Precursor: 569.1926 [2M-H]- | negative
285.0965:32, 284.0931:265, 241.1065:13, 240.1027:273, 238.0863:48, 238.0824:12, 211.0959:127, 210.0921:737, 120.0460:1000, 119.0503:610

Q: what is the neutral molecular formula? C16H15NO4. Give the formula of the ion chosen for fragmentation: C32H29N2O8-. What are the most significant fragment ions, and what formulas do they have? 284.0931 C16H14NO4-; 240.1027 C15H14NO2-; 238.0863 C15H12NO2-; 210.0921 C14H12NO-; 120.0460 C7H6NO-; 119.0503 C8H7O-. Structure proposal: COc1ccc(CNC(=O)c2ccccc2)cc1C(=O)O. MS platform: Bruker timsTOF Pro 2. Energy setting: 40 eV. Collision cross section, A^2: 225.8.
